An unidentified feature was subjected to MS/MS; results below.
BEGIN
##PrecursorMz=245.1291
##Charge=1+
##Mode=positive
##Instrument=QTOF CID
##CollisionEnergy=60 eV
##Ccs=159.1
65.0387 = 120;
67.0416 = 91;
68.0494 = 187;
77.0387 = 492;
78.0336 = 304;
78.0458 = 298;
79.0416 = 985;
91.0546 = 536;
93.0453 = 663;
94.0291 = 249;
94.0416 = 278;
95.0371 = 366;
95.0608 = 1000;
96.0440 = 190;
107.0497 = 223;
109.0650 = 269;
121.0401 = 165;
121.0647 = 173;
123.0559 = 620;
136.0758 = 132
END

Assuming [M+H]+, subtracting the adduct gives 245.1291 - 1.0073 = 244.1218 Da for the neutral.
12 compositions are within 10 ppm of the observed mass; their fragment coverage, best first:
C14H16N2O2 +2.6 ppm, 100%
C7H13FN8O +9.0 ppm, 100%
C11H17FN2O3 -2.0 ppm, 98%
C9H17ClN6 +6.1 ppm, 96%
C7H16N8S -0.2 ppm, 70%
Fragment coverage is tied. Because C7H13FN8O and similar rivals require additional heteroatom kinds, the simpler C14H16N2O2 is chosen (+2.6 ppm; RDBE 8).
Fragment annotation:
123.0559 C6H7N2O+, loss of C8H10O
95.0608 C5H7N2+, loss of C9H10O2
95.0371 C5H5NO+, loss of C9H12NO
93.0453 C5H5N2+, loss of C9H12O2
91.0546 C7H7+, loss of C7H10N2O2; benzyl/tropylium
79.0416 C5H5N+, loss of C9H12NO2
78.0458 C6H6+, loss of C8H11N2O2
78.0336 C5H4N+, loss of C9H13NO2
77.0387 C6H5+, loss of C8H12N2O2; phenyl
These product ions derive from COc1cccc(CNc2cnccc2OC)c1, molecular formula C14H16N2O2.
